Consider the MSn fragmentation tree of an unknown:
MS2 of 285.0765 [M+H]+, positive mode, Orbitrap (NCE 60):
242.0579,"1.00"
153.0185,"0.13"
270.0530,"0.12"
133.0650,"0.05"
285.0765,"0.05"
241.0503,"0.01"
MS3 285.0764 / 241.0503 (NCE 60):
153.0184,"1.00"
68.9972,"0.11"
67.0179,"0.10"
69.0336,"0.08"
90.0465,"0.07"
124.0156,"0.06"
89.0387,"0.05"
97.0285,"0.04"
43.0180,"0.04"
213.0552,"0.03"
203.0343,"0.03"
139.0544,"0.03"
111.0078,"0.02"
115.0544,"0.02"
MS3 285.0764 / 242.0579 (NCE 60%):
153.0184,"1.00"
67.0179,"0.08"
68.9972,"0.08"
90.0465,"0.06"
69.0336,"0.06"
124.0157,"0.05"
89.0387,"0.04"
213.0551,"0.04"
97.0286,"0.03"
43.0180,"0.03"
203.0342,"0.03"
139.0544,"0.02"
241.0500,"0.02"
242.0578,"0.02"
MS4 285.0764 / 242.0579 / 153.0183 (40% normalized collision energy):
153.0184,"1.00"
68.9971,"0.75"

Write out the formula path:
C16H13O5+, minus C2H4O gives C14H9O4+
C16H13O5+, minus C2H3O gives C14H10O4+
formula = C16H12O5
np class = Shikimates and Phenylpropanoids; Flavonoids
smiles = COc1ccc(-c2cc(=O)c3c(O)cc(O)cc3o2)cc1
name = acacetin
reported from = Ginkgo biloba, Carthamus tinctorius, Volkameria inermis and 106 more
